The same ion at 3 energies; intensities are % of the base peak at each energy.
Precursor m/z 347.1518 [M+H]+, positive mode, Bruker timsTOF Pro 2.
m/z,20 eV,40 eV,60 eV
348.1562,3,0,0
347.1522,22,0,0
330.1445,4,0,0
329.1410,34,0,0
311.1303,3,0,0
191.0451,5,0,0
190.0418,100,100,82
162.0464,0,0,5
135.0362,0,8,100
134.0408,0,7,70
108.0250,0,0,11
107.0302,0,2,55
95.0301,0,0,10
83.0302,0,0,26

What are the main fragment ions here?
329.1410 C17H18FN4O2+; 190.0418 C9H5FN3O+; 95.0301 C6H4F+
Which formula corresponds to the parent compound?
C17H19FN4O3
Name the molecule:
3-{1-[2-(4-fluorophenyl)-2H-1,2,3-triazole-4-carbonyl]piperidin-2-yl}propanoic acid
Structure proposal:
O=C(O)CCC1CCCCN1C(=O)c1cnn(-c2ccc(F)cc2)n1
